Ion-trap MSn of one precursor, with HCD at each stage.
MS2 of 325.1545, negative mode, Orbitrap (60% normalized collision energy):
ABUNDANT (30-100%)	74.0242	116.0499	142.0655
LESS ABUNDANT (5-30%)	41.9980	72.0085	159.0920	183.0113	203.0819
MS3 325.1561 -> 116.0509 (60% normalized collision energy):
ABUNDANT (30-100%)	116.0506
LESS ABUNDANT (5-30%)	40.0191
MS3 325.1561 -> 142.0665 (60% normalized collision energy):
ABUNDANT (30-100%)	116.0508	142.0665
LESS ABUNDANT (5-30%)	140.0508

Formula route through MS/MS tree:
C19H21N2O3- -(C11H15NO3)-> C8H6N-
C19H21N2O3- -(C9H13NO3)-> C10H8N-
ADDUCT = [M-H]-
FORMULA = C19H22N2O3
SMILES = O=C(CC1=CCCCC1)NC(Cc1c[nH]c2ccccc12)C(=O)O
